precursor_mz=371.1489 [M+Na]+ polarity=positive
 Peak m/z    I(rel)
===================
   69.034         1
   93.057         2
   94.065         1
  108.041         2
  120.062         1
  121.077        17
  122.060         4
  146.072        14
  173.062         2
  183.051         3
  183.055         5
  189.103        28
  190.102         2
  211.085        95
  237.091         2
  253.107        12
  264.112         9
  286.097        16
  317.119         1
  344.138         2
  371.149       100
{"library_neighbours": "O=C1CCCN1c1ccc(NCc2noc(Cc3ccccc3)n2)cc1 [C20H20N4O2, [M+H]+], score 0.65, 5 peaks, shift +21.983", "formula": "C20H20N4O2", "fragments": "253.107 C14H13N4O+; 211.085 C11H12N2NaO+; 189.103 C11H13N2O+; 146.072 C8H8N3+; 121.077 C7H9N2+", "groups": "amide; aniline nitrogen; benzene ring", "smiles": "C1(C(=O)Nc2ccc(NCc3noc(Cc4ccccc4)n3)cc2)CC1", "instrument": "Bruker timsTOF Pro 2", "collision_energy": "stepped 20/40/60 eV", "ccs": "179.0"}
